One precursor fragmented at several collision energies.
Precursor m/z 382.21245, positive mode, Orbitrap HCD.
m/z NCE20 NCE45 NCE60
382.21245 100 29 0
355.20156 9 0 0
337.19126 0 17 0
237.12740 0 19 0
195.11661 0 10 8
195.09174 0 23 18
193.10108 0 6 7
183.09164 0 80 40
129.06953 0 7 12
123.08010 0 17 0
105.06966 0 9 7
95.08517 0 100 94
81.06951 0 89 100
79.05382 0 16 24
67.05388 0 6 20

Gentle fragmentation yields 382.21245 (C22H28N3O3+) as the main ion, while stronger fragmentation makes 81.06951 (C6H9+) the main ion.
Adduct	[M+H]+
Fragments	337.19126 C21H25N2O2+, 195.09174 C13H11N2+, 183.09164 C12H11N2+, 129.06953 C10H9+, 123.08010 C8H11O+, 95.08517 C7H11+, 81.06951 C6H9+, 79.05382 C6H7+
Formula	C22H27N3O3
Smiles	COC(=O)CC1CCC(c2ccc(-c3nc(C(N)=O)c(C)nc3C)cc2)CC1
